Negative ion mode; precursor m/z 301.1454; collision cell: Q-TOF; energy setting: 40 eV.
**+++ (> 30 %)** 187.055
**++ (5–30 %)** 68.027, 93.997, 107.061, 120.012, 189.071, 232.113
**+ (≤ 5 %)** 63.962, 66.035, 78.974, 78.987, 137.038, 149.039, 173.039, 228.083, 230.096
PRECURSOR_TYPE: [M-H]-. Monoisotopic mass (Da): 302.1525. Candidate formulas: C11H22N6O2S (+0.6 ppm), C13H23ClN4O2 (+5.7 ppm), C8H24Cl2N8 (+8.5 ppm), C13H20F2N4O2 (-9.1 ppm); 26 CHNOPSFCl formulas within 10 ppm. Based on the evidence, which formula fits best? C11H22N6O2S. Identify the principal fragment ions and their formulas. 232.113 C9H18N3O2S-, 189.071 C7H13N2O2S-, 187.055 C7H11N2O2S-, 93.997 CH4NO2S-, 68.027 C2H2N3-. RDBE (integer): 4. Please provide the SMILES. CN(C)C1CN(CCNS(C)(=O)=O)CC1n1ccnn1. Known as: N-{2-[(3R,4S)-3-(dimethylamino)-4-(1H-1,2,3-triazol-1-yl)pyrrolidin-1-yl]ethyl}methanesulfonamide.
